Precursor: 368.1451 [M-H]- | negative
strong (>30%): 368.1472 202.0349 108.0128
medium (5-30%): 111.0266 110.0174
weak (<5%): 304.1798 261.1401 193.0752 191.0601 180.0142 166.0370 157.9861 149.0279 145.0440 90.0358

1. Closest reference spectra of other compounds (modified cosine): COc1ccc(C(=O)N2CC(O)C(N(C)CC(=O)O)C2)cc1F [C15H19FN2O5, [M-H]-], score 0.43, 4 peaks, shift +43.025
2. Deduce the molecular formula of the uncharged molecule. C17H24FN3O3S
3. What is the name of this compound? N-ethyl-4-fluoro-3-{7-methyl-1,7-diazaspiro[3.5]nonane-1-carbonyl}benzene-1-sulfonamide
4. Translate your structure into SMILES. CCNS(=O)(=O)c1ccc(F)c(C(=O)N2CCC23CCN(C)CC3)c1
5. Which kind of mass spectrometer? Bruker timsTOF Pro 2
6. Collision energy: 40 eV
7. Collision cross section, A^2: 191.4
